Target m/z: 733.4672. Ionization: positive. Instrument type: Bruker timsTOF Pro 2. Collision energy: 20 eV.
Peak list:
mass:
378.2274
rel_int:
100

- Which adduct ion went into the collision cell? [2M+Na]+
- Chemical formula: C20H29N5O
